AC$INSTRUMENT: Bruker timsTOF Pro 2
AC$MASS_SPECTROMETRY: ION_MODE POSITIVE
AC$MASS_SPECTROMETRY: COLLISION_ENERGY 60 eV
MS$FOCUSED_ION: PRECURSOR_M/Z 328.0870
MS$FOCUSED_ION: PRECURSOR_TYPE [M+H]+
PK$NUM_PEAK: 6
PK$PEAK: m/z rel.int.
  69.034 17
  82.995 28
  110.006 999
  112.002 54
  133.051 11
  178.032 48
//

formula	C15H13N5O2S
precursor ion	C15H14N5O2S+
fragments	178.032 C9H8NOS+
smiles	c1cscc1-c1nc(Cn2cnc3c(cnn3C)c2=O)c(C)o1
